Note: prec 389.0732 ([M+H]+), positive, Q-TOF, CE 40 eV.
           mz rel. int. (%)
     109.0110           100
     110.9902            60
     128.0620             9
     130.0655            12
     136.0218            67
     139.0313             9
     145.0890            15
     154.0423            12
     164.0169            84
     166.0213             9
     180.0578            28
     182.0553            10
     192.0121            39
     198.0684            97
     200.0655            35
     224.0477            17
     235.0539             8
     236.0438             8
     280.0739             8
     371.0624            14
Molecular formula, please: C19H17ClN2O3S
Main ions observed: 198.0684 C10H13ClNO+, 192.0121 C9H6NO2S+, 180.0578 C10H11ClN+, 164.0169 C8H6NOS+, 136.0218 C7H6NS+
Top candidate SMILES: O=C(Cc1coc(-c2cccs2)n1)N1CCOC(c2cccc(Cl)c2)C1
